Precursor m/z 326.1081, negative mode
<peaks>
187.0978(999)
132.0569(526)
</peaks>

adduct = [M-H]-
neutral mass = 327.1154
formula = C16H17N5OS
precursor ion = C16H16N5OS-
smiles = Cc1cc2ncc3c(n2n1)CCN(C(=O)NCc1cccs1)C3
instrument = Orbitrap ID-X
collision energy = stepped or merged NCE 20/30/60
